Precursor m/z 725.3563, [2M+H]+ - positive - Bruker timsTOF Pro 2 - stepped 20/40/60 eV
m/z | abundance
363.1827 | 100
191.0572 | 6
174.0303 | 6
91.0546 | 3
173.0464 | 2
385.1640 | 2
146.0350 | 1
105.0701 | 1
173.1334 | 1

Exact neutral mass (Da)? 362.1743
Which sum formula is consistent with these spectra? C21H22N4O2
Any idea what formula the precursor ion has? C42H45N8O4+
Exercise: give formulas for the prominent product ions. 363.1827 C21H23N4O2+; 191.0572 C8H7N4O2+; 174.0303 C8H4N3O2+; 91.0546 C7H7+
Which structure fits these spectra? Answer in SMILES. c1nc2cnc(C(=O)NCC3CCC(c4ccccc4)CC3)cc2c(=O)[nH]1
